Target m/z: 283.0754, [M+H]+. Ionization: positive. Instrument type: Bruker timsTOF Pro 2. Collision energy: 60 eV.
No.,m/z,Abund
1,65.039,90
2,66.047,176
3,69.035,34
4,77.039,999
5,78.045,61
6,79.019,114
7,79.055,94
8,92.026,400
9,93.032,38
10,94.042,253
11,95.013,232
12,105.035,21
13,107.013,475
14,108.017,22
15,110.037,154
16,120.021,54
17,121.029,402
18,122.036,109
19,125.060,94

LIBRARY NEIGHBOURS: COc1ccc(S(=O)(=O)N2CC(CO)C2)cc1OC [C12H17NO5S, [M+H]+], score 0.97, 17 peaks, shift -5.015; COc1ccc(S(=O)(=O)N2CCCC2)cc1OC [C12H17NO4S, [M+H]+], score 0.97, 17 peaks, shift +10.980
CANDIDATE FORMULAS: C12H12ClFN4O (-0.9 ppm), C12H14N2O4S (+2.5 ppm), C6H14ClF3N4O3 (-9.0 ppm); 44 CHNOPSFCl formulas within 10 ppm
FORMULA: C12H14N2O4S
FRAGMENTS: 121.029 C7H5O2+; 92.026 C6H4O+; 77.039 C6H5+
DIAGNOSTIC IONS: 77.039 = phenyl
SMILES: c1cc(S(=O)(=O)n2cnc(C)c2)cc(OC)c1OC
